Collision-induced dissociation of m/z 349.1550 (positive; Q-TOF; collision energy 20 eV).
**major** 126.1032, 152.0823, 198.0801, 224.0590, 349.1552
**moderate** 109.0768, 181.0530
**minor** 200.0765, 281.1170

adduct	[M+H]+
neutral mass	348.1465
candidate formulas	C16H21ClN6O (+3.4 ppm), C11H27ClFN4O3P (-4.6 ppm), C11H18F6N6 (-5.7 ppm); 68 CHNOPSFCl formulas within 10 ppm
formula	C16H21ClN6O
smiles	O=C(NCCCn1cccn1)NC1CCN(c2ncccc2Cl)C1
name	3-[1-(3-chloropyridin-2-yl)pyrrolidin-3-yl]-1-[3-(1H-pyrazol-1-yl)propyl]urea
